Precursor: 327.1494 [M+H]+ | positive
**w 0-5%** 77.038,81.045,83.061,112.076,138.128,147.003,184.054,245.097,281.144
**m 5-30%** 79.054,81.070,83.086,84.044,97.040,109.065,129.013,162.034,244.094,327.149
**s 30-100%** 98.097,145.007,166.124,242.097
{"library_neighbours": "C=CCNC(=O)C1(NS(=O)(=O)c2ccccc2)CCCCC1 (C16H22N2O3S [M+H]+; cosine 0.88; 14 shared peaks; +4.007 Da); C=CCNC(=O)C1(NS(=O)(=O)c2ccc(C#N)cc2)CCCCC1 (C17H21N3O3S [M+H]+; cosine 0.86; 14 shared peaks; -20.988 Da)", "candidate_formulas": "C11H23FN4O4S (-0.9 ppm), C14H22N4O3S (+2.6 ppm), C12H24FN2O5P (+4.4 ppm), C17H18F4N2 (+4.6 ppm), C13H25Cl2FN4 (-5.8 ppm); 43 CHNOPSFCl formulas within 10 ppm", "formula": "C14H22N4O3S", "fragments": "242.097 C10H16N3O2S+, 166.124 C10H16NO+, 145.007 C4H5N2O2S+, 98.097 C6H12N+, 81.070 C6H9+", "smiles": "C=CCNC(=O)C1(NS(=O)(=O)c2cnn(C)c2)CCCCC1", "name": "1-(1-methyl-1H-pyrazole-4-sulfonamido)-N-(prop-2-en-1-yl)cyclohexane-1-carboxamide", "instrument": "Bruker timsTOF Pro 2", "collision_energy": "20/40/60 eV combined", "ccs": "174.0"}
